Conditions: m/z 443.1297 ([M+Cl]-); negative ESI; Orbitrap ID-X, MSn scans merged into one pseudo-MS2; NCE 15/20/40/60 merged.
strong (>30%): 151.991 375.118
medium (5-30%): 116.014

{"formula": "C24H25ClN2O2", "class": "Benzenoids / Naphthalenes", "smiles": "CC(C)(Cc1ccc2ccccc2c1)NCC(O)COc1cccc(Cl)c1C#N"}
